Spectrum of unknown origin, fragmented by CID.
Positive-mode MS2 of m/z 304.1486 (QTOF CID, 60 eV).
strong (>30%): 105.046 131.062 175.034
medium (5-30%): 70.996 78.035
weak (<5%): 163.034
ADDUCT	[M+H]+
FORMULA	C16H21N3OS
SMILES	CC1CC(CO)CCN1Cc1cnc(-c2ccccn2)s1
NAME	[(2S,4S)-2-methyl-1-{[2-(pyridin-2-yl)-1,3-thiazol-5-yl]methyl}piperidin-4-yl]methanol
